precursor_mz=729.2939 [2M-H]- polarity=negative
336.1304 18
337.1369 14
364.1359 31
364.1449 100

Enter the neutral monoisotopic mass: 365.1488. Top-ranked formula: C19H19N5O3. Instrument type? Bruker timsTOF Pro 2. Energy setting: 20 eV. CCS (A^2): 280.3.
